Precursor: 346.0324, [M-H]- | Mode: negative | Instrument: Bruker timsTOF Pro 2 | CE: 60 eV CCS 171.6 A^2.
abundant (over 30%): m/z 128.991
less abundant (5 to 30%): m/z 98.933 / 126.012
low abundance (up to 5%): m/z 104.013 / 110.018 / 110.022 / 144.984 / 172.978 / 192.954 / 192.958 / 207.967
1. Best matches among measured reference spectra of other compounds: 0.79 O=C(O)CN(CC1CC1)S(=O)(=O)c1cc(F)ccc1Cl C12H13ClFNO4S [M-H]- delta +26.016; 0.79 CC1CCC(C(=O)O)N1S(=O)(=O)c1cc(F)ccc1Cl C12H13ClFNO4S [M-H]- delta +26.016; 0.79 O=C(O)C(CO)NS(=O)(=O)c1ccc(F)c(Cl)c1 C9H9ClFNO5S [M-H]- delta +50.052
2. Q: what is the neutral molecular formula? C14H15ClFNO4S
3. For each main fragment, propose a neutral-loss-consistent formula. 192.954 C6H3ClFO2S-; 128.991 C6H3ClF-
4. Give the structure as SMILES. O=C(O)C1C2CCCC2CN1S(=O)(=O)c1ccc(F)cc1Cl
5. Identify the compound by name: 2-(2-chloro-4-fluorobenzenesulfonyl)-octahydrocyclopenta[c]pyrrole-1-carboxylic acid
